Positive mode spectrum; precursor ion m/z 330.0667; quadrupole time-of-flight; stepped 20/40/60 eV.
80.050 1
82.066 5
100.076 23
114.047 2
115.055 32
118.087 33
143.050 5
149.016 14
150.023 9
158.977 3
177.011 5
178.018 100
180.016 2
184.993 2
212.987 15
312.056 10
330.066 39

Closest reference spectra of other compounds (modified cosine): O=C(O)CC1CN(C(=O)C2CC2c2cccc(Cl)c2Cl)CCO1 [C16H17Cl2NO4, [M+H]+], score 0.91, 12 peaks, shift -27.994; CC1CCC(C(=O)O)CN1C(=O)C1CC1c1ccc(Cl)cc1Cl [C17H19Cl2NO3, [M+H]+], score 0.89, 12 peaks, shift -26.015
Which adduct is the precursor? [M+H]+
Neutral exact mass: 329.0585
What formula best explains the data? C15H17Cl2NO3
Fragment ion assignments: 118.087 C5H12NO2+; 115.055 C9H7+; 100.076 C5H10NO+
Structure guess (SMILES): O=C(C1CC1c1ccc(Cl)cc1Cl)N1CC(O)CC1CO
